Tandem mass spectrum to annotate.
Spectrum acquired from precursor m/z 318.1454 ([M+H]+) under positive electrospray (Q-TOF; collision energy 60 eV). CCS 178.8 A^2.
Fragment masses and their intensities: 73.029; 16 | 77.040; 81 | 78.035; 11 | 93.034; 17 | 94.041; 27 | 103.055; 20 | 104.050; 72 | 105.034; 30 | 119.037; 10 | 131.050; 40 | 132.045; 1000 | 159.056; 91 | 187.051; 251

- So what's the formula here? C16H19N3O4
- Please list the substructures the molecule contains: amide; phenol; benzene ring; pyrazole
- Give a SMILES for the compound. O=C(NC(C)C1COCCO1)c1cc(-c2ccc(O)cc2)n[nH]1
